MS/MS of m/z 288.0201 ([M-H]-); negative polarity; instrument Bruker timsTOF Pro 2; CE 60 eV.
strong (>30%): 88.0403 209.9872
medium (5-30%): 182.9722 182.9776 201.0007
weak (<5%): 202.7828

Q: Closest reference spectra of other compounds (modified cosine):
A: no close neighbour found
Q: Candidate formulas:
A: C12H13Cl2NO3 (+0.4 ppm), C8H11ClF3N3OS (+3.6 ppm), C10H12Cl2F3NO (+8.9 ppm); 50 CHNOPSFCl formulas within 10 ppm
Q: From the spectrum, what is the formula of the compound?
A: C12H13Cl2NO3
Q: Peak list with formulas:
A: 209.9872 C10H6Cl2N-, 201.0007 C11H4ClNO-, 182.9776 C9H5Cl2-, 88.0403 C3H6NO2-
Q: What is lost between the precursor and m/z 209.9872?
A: C2H6O3
Q: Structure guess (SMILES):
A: CN(CC(=O)O)C1c2cc(Cl)cc(Cl)c2CC1O
